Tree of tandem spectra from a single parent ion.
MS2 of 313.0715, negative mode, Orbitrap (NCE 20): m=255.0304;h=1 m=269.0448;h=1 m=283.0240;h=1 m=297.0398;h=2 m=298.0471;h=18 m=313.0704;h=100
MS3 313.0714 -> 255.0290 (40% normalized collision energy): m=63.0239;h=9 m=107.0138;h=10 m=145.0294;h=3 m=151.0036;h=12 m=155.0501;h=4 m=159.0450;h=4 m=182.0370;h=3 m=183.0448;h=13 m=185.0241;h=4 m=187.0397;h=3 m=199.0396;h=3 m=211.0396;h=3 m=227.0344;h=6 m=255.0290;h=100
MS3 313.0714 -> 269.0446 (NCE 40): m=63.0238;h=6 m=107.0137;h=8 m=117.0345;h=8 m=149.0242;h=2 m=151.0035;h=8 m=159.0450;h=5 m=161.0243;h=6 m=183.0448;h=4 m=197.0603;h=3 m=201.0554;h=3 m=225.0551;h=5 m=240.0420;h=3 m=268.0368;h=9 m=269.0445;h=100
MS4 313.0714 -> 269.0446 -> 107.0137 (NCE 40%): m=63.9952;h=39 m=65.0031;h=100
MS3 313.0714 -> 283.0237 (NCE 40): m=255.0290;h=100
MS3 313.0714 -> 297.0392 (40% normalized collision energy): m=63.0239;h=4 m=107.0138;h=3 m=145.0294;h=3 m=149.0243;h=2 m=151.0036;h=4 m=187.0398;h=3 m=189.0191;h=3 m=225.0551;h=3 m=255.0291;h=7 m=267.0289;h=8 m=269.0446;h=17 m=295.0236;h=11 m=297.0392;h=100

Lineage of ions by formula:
C17H13O6- -(C3H6O)-> C14H7O5-
C17H13O6- -(C2H4O)-> C15H9O5-
C17H13O6- -(C2H6)-> C15H7O6-
C17H13O6- -(CH4)-> C16H9O6-
1. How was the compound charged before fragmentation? [M-H]-
2. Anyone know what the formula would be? C17H14O6
3. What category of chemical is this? O-methylated flavonoids
4. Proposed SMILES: COc1ccc(-c2cc(=O)c3c(O)cc(O)cc3o2)cc1OC
5. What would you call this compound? 4'-METHYLCHRYSOERIOL
